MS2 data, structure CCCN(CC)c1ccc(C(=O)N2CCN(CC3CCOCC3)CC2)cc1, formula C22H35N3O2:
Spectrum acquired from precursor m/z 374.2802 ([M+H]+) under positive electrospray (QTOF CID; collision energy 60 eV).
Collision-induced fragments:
[133.0893, 1.00] [190.1233, 0.91] [148.0765, 0.15] [147.1047, 0.11] [120.0814, 0.09] [105.0579, 0.06] [118.0657, 0.06] [91.0546, 0.04] [77.0396, 0.04] [132.0812, 0.04] [92.0506, 0.04] [162.1287, 0.03] [93.0702, 0.02]
Collision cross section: 204.4
